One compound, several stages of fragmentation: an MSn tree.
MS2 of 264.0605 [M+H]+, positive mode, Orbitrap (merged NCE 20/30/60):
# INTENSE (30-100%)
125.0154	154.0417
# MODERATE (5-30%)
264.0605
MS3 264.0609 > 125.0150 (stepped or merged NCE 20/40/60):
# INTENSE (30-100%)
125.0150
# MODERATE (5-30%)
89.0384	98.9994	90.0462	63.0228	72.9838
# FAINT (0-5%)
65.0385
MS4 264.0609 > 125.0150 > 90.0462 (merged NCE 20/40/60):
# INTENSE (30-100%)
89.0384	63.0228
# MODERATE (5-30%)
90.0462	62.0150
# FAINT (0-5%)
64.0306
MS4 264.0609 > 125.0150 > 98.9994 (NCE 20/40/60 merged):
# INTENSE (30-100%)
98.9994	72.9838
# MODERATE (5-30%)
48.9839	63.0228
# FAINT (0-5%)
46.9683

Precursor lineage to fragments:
C14H15ClNS+ -(C7H9NS)-> C7H6Cl+ -(Cl)-> C7H6+
C14H15ClNS+ -(C7H9NS)-> C7H6Cl+ -(C2H2)-> C5H4Cl+
formula	C14H14ClNS
class	Thienopyridines
name	ticlopidine
smiles	Clc1ccccc1CN1CCc2sccc2C1
